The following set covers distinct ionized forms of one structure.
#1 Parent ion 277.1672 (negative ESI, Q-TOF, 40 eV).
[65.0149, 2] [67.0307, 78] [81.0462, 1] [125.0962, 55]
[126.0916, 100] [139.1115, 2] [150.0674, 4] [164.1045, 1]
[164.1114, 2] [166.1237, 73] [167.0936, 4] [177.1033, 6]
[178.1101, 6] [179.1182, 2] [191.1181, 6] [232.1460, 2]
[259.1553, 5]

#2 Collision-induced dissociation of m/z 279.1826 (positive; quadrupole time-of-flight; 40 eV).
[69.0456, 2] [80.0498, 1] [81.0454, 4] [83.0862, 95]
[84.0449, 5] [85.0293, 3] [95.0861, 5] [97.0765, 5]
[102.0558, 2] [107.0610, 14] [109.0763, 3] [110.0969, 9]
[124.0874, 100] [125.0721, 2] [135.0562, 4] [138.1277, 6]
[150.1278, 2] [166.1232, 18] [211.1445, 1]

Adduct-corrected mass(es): 278.1745 from 277.1672 as [M-H]-, 278.1753 from 279.1826 as [M+H]+.
- Formula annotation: C14H22N4O2
- Major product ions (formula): from the [M+H]+ precursor, 166.1232 C10H16NO+, 124.0874 C6H10N3+, 110.0969 C7H12N+, 107.0610 C6H7N2+, 83.0862 C6H11+
- SMILES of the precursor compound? CC(Cn1cccn1)(NC(=O)C1CCCCC1)C(N)=O
